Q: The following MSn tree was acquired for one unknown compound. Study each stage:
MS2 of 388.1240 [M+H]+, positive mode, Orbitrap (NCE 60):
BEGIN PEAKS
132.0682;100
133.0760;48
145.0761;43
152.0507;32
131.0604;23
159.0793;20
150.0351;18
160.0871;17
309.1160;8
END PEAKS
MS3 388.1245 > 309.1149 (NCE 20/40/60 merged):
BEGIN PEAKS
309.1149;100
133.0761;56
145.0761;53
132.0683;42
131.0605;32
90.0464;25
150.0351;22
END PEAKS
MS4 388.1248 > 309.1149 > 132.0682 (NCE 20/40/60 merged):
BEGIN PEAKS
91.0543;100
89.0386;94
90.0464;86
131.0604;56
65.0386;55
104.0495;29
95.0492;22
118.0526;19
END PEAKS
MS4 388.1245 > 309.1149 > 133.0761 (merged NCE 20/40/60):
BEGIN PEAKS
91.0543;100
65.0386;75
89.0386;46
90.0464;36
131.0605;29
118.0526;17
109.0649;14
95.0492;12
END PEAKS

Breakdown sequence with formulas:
C18H19FN5O2S+ -(CH5NOS)-> C17H14FN4O+
1. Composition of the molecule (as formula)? C18H18FN5O2S
2. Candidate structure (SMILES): COc1cc(F)ccc1-c1ncnc(Nc2cccc(CS(C)(=N)=O)c2)n1
3. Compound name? Atuveciclib
